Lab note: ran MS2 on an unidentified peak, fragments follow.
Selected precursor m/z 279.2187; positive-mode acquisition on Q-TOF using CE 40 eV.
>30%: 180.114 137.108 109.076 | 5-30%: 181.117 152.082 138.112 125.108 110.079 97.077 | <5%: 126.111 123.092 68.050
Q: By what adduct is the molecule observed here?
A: [M+H]+
Q: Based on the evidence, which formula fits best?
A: C15H26N4O
Q: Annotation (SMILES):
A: CCn1nc(C)c(CNC(=O)NC2(C(C)C)CC2)c1C
